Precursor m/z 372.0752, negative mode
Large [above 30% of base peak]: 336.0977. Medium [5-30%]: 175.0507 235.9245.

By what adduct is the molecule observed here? [M+Cl]-. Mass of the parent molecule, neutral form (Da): 337.1063. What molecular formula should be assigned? C18H15N3O4. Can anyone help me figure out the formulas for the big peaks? 336.0977 C18H14N3O4-, 175.0507 C9H7N2O2-. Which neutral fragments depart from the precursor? ClH (hydrogen chloride) to 336.0977. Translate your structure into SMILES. CC(=O)c1cccc(NC(=O)Cn2nc(-c3ccco3)ccc2=O)c1. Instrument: Orbitrap ID-X. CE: 15% (normalized).
